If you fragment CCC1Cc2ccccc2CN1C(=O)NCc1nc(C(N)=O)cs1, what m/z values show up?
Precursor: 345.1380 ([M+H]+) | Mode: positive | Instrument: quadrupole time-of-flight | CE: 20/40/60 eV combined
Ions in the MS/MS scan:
# s, > 30 %
117.070 [C9H9+] / 145.102 [C11H13+] / 162.128 [C11H16N+] / 166.992 [C6H3N2O2S+] / 184.018
# m, 5–30 %
91.054 [C7H7+] / 105.070 [C8H9+] / 115.055 [C9H7+] / 130.078 [C10H10+] / 141.012 [C5H5N2OS+] / 143.086 [C11H11+] / 188.108 [C12H14NO+]
CCS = 184.5
